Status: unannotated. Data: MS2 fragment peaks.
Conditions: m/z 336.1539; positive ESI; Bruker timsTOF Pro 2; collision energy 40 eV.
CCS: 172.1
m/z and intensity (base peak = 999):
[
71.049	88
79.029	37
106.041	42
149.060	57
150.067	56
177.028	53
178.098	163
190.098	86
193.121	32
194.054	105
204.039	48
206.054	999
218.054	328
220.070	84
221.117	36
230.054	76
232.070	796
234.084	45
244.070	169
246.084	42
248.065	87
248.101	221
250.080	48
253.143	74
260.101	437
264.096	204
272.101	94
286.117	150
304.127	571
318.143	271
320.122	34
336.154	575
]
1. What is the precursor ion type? [M+H]+
2. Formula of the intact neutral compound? C14H20F3N3O3
3. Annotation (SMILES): COCC1CN(c2ccc(OCC(F)(F)F)nn2)CC(C)(C)O1
